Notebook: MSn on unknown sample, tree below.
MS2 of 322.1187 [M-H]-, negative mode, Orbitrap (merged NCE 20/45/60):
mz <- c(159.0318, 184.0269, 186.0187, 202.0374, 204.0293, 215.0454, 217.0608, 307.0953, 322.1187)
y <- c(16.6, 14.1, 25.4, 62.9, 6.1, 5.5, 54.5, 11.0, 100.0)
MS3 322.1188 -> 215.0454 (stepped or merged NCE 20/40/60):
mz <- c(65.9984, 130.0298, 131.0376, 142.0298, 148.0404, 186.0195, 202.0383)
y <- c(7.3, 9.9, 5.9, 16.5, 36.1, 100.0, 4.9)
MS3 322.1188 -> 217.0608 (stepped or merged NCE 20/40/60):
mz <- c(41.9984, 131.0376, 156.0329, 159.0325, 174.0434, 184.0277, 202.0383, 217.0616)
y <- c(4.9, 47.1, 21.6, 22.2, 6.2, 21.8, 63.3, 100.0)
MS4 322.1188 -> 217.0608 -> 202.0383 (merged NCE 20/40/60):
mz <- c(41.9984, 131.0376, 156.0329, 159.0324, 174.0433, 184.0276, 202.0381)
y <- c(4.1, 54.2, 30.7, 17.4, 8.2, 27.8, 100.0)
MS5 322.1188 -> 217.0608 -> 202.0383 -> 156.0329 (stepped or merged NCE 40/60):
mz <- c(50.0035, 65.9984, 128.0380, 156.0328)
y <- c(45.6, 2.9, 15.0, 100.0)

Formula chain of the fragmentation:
C18H16N3O3- -(C7H9N)-> C11H7N2O3-
C18H16N3O3- -(C7H7N)-> C11H9N2O3- -(CH3)-> C10H6N2O3- -(CH2O2)-> C9H4N2O-
Identify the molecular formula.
C18H17N3O3
Candidate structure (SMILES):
COc1ccc2c(=O)c(C(=O)NCCc3ccccn3)c[nH]c2c1
